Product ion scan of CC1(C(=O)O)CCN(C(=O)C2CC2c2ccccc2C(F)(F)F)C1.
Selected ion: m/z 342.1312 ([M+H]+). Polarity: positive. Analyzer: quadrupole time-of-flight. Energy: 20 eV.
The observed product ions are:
{"x": [84.082, 112.077, 128.071, 130.087, 156.066, 193.047, 195.063, 213.053, 254.118, 296.126, 302.119, 322.125, 342.132],
 "h": [9, 2, 5, 25, 3, 5, 2, 27, 2, 8, 3, 60, 100],
 "label": ["C5H10N+", "C6H10NO+", "C6H10NO2+", "C6H12NO2+", "C7H10NO3+", "", "", "C11H8F3O+", "C16H16NO2+", "C16H17F3NO+", "C17H17FNO3+", "C17H18F2NO3+", "C17H19F3NO3+"]}
